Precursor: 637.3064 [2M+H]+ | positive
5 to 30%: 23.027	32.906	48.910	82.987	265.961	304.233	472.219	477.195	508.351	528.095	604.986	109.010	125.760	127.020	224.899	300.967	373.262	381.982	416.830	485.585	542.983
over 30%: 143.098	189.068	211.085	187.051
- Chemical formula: C16H19FN4O2
- Structure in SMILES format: CNCC1CC(F)CN1C(=O)c1cnc2ccc(C)cn2c1=O
- Substance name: 3-[(2S,4S)-4-fluoro-2-[(methylamino)methyl]pyrrolidine-1-carbonyl]-7-methyl-4H-pyrido[1,2-a]pyrimidin-4-one
- Instrument: Bruker timsTOF Pro 2
- Energy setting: 60 eV
- CCS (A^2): 228.7
